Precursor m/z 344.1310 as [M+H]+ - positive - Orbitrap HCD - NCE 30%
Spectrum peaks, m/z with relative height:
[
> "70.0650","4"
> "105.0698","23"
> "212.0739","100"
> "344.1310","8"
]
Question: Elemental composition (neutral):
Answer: C19H21NO3S
Question: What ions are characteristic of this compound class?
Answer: 70.0650 = pyrrolinium (proline/pyrrolidine immonium)
Question: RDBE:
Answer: 10
Question: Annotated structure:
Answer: Cc1cccc(CC(=O)N2CCC(S(=O)(=O)c3ccccc3)C2)c1
